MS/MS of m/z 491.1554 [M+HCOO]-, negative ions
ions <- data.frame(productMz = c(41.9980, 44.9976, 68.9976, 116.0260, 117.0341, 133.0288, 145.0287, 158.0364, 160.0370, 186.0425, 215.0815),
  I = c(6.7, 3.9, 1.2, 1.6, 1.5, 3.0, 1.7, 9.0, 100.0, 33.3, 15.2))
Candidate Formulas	C18H30Cl2F6O (-1.3 ppm), C22H21F3N4O3 (+1.4 ppm), C26H29Cl2FO (-1.7 ppm), C18H23N8O4P (-1.8 ppm), C12H28ClN8O6P (+3.1 ppm); 122 CHNOPSFCl formulas within 5 ppm
Formula	C22H21F3N4O3
Precursor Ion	C23H22F3N4O5-
Fragments	41.9980 CNO-
Groups	urea; benzene ring; trifluoromethyl
Smiles	CCOc1ccc(-c2ccc(=O)n(CCNC(=O)Nc3ccc(C(F)(F)F)cc3)n2)cc1
Instrument	Orbitrap ID-X
Collision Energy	NCE 60%
